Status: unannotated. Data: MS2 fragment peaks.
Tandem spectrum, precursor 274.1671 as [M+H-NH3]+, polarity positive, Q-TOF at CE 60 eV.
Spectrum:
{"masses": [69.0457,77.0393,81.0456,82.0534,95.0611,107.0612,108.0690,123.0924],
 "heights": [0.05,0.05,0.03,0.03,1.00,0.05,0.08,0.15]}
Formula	C14H22N6O
Smiles	CCn1ccnc1C(C)NC(=O)c1cc(C(C)(C)N)n[nH]1
